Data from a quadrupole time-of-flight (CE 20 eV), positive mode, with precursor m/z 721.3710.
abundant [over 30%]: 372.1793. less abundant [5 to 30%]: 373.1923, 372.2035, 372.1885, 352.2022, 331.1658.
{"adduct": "[2M+Na]+", "neutral_mass": "349.1903", "formula": "C20H23N5O", "fragments": "372.1793 C20H23N5NaO+"}
